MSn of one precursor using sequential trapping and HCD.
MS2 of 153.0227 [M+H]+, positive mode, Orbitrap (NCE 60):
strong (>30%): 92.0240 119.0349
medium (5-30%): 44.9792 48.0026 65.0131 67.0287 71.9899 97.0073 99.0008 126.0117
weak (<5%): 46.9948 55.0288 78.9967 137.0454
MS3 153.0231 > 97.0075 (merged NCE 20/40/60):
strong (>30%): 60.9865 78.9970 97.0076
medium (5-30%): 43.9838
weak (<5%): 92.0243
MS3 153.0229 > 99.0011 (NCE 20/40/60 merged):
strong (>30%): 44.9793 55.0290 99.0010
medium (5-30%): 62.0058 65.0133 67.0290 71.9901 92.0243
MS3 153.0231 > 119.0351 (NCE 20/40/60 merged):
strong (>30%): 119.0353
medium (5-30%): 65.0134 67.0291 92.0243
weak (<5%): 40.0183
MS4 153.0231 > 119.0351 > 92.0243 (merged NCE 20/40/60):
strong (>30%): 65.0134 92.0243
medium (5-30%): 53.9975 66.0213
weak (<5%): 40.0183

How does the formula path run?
C5H5N4S+ -(C2H2N2)-> C3H3N2S+
C5H5N4S+ -(H2S)-> C5H3N4+ -(CHN)-> C4H2N3+
Formula	C5H4N4S
Name	mercaptopurine
Smiles	Sc1ncnc2nc[nH]c12
